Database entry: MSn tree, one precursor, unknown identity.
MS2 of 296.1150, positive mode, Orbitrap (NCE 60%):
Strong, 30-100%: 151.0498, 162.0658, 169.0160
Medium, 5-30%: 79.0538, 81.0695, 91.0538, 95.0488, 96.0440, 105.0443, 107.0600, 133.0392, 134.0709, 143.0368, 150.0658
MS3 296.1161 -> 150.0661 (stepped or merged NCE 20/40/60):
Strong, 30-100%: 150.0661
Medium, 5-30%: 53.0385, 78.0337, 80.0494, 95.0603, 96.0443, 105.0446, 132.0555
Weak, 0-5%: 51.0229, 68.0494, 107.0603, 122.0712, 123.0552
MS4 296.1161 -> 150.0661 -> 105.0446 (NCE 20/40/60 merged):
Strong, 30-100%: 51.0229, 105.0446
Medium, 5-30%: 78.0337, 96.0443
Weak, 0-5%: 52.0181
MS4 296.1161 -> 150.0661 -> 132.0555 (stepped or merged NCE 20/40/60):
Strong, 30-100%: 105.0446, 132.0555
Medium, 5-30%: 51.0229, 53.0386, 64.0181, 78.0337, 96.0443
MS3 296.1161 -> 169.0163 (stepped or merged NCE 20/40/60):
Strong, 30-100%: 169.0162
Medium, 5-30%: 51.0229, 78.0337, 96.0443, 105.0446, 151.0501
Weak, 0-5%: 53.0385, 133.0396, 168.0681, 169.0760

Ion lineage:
C14H19ClN3O2+ -(C7H11ClO)-> C7H8N3O+ -(CH3NO)-> C6H5N2+
C14H19ClN3O2+ -(C7H11ClO)-> C7H8N3O+ -(H2O)-> C7H6N3+
C14H19ClN3O2+ -(C7H13NO)-> C7H6ClN2O+
Precursor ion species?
[M+H]+
Suggest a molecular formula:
C14H18ClN3O2
Compound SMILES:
Cc1c(Cl)cncc1NC(=O)N1CCC12CCOCC2
